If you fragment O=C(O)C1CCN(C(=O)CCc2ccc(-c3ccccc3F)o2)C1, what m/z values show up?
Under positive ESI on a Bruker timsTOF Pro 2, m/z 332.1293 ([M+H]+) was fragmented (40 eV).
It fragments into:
ions = [(189.071, 6, "C12H10FO+"), (175.056, 100, "C11H8FO+"), (161.077, 3, "C11H10F+"), (147.061, 6, "C10H8F+"), (146.054, 7, "C10H7F+"), (127.055, 6, "C10H7+"), (123.025, 8), (122.061, 2), (116.071, 17, "C5H10NO2+"), (98.061, 29, "C5H8NO+"), (70.066, 7, "C4H8N+")]
Ion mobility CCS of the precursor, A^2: 176.8
